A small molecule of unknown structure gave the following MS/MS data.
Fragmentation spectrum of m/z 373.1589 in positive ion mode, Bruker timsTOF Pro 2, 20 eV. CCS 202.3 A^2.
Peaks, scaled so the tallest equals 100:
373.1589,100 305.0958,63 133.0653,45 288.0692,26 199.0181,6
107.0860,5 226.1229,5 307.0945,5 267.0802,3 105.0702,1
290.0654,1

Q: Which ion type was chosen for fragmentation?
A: [M+H]+
Q: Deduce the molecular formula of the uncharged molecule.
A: C20H24N2O3S
Q: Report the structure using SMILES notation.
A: Cc1ccc(C)c(C(=O)Nc2ccc(S(=O)(=O)NC3CCCC3)cc2)c1
Q: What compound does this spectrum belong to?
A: N-[4-(cyclopentylsulfamoyl)phenyl]-2,5-dimethylbenzamide
